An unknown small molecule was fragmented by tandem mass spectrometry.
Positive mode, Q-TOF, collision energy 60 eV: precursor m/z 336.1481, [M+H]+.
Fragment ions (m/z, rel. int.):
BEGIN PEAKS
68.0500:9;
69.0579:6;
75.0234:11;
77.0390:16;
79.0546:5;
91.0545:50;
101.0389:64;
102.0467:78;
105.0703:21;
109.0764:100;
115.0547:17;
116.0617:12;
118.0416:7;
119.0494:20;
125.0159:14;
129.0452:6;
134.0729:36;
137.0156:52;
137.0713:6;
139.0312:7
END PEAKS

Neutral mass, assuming [M+H]+: 336.1481 - 1.0073 = 335.1408 Da.
We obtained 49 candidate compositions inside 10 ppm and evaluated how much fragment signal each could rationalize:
C17H22ClN3O2 +2.3 ppm, 98%
C15H21N5O2S -2.3 ppm, 84%
C16H22N3O3P +2.8 ppm, 95%
C9H19FN9O2P +7.4 ppm, 94%
C18H17N5O2 +7.8 ppm, 84%
Coverage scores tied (C17H22ClN3O2, C16H22N3O3P); formula set to C17H22ClN3O2 (+2.3 ppm, RDBE 8).
Main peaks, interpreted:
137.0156 C8H6Cl+, loss of C9H17N3O2
119.0494 C8H7O+, loss of C9H16ClN3O
109.0764 C6H9N2+, loss of C11H14ClNO2
105.0703 C8H9+, loss of C9H14ClN3O2
102.0467 C8H6+, loss of C9H17ClN3O2
101.0389 C8H5+, loss of C9H18ClN3O2
91.0545 C7H7+, loss of C10H16ClN3O2; benzyl/tropylium
Structural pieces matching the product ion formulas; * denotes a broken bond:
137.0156 *CC(*)c1ccc(Cl)cc1
109.0764 *Cc1c(C)n[nH]c1C
So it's COCC(c1ccc(Cl)cc1)N(C)C(=O)Cc1c(C)n[nH]c1C, which fits C17H22ClN3O2.
